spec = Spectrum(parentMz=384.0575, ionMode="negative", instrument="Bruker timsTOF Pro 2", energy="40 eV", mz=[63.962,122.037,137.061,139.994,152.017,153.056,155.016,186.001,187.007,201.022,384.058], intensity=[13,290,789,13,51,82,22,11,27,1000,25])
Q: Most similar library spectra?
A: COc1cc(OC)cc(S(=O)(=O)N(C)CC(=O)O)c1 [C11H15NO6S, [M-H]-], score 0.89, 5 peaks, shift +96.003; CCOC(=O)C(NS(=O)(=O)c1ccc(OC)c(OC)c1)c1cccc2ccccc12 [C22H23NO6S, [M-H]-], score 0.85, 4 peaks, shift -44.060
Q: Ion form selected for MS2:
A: [M-H]-
Q: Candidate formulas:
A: C11H12ClN9O5 (-0.6 ppm), C16H19NO6S2 (-1.6 ppm), C13H20FNO7S2 (-4.5 ppm), C19H13ClFN3O3 (+4.8 ppm), C17H7N9O3 (-6.3 ppm); 176 CHNOPSFCl formulas within 10 ppm
Q: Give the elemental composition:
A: C16H19NO6S2
Q: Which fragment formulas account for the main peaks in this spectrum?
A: 201.022 C8H9O4S-, 152.017 C7H6NOS-, 137.061 C8H9O2-, 122.037 C7H6O2-
Q: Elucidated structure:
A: COC(=O)c1c(NS(=O)(=O)c2cc(OC)cc(OC)c2)sc(C)c1C
Q: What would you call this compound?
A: methyl 2-(3,5-dimethoxybenzenesulfonamido)-4,5-dimethylthiophene-3-carboxylate
